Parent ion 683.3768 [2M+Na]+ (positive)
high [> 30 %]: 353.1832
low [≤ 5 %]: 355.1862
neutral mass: 330.1943
formula: C19H26N2O3
fragments: 353.1832 C19H26N2NaO3+
instrument: Bruker timsTOF Pro 2
collision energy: 40 eV
ccs: 253.1
